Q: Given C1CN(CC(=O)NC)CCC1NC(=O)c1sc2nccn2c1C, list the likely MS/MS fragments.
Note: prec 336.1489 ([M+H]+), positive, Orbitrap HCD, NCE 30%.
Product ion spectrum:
[
234.0697: 100%
277.1120: 60%
96.0807: 38%
165.0117: 35%
155.1178: 27%
336.1486: 25%
139.0324: 18%
101.0708: 14%
113.1073: 6%
198.1237: 6%
139.0866: 6%
44.0495: 5%
70.0651: 3%
248.0853: 3%
124.0757: 3%
84.0807: 2%
]
